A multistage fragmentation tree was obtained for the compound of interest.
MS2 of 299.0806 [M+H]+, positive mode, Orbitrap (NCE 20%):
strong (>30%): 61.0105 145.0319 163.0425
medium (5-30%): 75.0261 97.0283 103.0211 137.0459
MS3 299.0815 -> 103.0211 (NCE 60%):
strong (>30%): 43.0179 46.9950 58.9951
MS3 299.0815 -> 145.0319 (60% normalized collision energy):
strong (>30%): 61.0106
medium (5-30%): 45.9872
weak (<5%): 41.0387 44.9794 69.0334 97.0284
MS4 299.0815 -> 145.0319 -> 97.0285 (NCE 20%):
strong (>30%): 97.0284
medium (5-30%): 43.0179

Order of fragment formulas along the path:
C11H15N4O4S+ -(C7H8N4O3)-> C4H7OS+
C11H15N4O4S+ -(C5H6N4O2)-> C6H9O2S+ -(CH4S)-> C5H5O2+
{"formula": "C11H14N4O4S", "name": "5'-Methylthioinosine", "smiles": "c12ncn(C3OC(CSC)C(O)C3O)c1[nH]cnc2=O"}
